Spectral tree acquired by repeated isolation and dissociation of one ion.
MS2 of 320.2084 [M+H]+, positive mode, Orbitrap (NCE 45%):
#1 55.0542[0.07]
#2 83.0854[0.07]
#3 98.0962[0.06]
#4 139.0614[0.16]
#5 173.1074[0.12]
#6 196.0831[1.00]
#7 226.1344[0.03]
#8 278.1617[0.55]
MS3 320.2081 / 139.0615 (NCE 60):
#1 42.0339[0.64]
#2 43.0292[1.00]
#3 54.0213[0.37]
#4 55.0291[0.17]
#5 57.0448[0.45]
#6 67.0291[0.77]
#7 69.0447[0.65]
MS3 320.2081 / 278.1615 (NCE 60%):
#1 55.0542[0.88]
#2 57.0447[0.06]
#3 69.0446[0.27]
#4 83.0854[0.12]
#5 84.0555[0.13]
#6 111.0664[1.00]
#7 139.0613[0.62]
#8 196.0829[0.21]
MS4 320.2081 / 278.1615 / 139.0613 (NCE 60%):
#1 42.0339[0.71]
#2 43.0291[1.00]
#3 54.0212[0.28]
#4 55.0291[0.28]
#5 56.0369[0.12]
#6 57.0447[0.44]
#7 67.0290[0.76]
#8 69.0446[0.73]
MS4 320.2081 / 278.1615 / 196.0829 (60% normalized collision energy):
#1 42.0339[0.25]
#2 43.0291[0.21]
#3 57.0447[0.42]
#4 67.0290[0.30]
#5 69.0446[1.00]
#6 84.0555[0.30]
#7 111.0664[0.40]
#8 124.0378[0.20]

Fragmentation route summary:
C16H26N5O2+, minus C3H6 gives C13H20N5O2+, minus C6H10 gives C7H10N5O2+
1. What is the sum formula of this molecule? C16H25N5O2
2. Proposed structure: CC(C)n1c(NC2CCCCC2)nc2c1c(=O)n(C)c(=O)n2C
